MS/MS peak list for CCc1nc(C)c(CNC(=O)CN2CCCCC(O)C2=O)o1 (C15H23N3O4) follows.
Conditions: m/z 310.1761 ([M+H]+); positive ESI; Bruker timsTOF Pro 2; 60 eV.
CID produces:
Tall, >30%: [124.0764]
Medium, 5-30%: [85.0655; 96.0448; 96.0814; 112.0763; 114.0918]
Short, <5%: [70.0658; 82.0653]
